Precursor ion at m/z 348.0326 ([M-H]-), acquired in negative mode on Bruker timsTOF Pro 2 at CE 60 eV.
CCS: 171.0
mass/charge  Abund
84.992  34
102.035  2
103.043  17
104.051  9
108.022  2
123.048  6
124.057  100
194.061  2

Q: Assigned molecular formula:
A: C14H11F4NO3S
Q: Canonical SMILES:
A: Cc1ccc(F)c(NS(=O)(=O)c2ccc(OC(F)(F)F)cc2)c1
